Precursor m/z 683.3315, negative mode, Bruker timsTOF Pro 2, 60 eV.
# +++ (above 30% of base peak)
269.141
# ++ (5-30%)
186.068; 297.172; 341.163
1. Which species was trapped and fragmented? [2M-H]-
2. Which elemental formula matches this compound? C18H22N4O3
3. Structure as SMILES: CCN1CCC(n2nccc2NC(=O)c2cccc(C(=O)O)c2)CC1
